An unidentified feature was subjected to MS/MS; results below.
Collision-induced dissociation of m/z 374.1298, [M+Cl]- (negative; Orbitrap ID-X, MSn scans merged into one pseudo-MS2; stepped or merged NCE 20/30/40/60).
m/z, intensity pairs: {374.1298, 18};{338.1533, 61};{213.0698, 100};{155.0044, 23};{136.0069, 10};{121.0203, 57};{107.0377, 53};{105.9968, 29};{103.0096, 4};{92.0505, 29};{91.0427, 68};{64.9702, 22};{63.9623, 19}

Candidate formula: C16H25N3O3S
Suggested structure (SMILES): O=C(Nc1ccc(S(=O)(=O)NC(C)C)cc1)NC1CCCCC1
